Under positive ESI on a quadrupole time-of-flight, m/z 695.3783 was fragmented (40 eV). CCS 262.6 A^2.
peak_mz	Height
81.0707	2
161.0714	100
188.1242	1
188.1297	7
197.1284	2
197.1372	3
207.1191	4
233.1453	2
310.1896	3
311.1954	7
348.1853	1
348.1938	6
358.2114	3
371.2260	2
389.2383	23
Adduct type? [2M+H]+. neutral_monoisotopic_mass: 347.1845. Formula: C18H25N3O4. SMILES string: CC(OCC1CCCCO1)C(=O)NC(C)c1ccc2[nH]c(=O)[nH]c2c1. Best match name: 2-[(oxan-2-yl)methoxy]-N-[1-(2-oxo-2,3-dihydro-1H-1,3-benzodiazol-5-yl)ethyl]propanamide.
